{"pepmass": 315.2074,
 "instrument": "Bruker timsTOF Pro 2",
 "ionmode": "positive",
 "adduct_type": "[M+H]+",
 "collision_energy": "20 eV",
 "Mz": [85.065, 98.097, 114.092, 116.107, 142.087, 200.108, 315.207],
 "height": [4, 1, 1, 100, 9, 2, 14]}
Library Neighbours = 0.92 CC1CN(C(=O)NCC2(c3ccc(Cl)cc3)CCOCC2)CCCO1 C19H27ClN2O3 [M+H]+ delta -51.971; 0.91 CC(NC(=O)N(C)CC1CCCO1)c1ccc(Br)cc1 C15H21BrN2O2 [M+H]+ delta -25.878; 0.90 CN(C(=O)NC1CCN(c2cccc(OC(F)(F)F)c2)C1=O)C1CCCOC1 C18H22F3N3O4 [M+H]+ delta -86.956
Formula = C19H26N2O2
Groups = urea; benzene ring
Smiles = CN(CC1CCCO1)C(=O)NCC1CC12CCc1ccccc12
